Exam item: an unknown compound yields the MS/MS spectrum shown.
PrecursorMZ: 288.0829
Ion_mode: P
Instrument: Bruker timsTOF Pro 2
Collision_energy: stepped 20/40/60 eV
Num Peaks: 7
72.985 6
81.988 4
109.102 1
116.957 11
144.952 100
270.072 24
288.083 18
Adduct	[M+H]+
Formula	C13H18ClNO2S
Smiles	CC1(C)CC(O)CCN(C(=O)c2ccsc2Cl)C1
